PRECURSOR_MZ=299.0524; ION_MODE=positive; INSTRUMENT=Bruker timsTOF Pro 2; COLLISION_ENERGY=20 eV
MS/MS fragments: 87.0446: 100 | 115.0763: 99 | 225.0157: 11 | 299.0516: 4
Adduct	[M+H]+
Neutral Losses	C3H6O2 (C3H6O2 (methyl acetate or propionic acid)) to 225.0157
Formula	C12H14N2O3S2
Rdbe	7
Smiles	C(=O)(CCCSc1nnc(-c2cccs2)o1)OCC
